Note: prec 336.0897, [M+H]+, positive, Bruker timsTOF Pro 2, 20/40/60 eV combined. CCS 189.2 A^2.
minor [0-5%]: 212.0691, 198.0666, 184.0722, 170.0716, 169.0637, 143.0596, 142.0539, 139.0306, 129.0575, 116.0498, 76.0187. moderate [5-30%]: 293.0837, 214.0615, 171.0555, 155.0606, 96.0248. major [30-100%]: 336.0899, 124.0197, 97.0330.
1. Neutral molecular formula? C17H10FN5O2
2. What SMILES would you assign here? Fc1cnccc1-c1nc(-c2ccc(Oc3ncccn3)cc2)no1
